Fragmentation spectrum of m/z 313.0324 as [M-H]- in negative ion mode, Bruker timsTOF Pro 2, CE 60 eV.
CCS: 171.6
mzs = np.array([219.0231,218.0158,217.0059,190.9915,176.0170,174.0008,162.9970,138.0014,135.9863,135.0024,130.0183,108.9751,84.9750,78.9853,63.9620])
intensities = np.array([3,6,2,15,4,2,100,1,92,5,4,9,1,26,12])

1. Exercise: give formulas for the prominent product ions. 218.0158 C10H6N2O2S-; 190.9915 C8H3N2O2S-; 162.9970 C7H3N2OS-; 78.9853 CH3O2S-; 63.9620 O2S-
2. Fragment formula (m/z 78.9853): CH3O2S-
3. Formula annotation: C12H14N2O4S2
4. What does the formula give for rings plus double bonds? 7
5. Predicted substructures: amide, methoxy, benzene ring, thiazole
6. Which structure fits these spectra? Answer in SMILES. C(CS(C)(=O)=O)C(=O)Nc1nc2ccc(OC)cc2s1
7. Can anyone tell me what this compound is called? 3-methanesulfonyl-N-(6-methoxy-1,3-benzothiazol-2-yl)propanamide
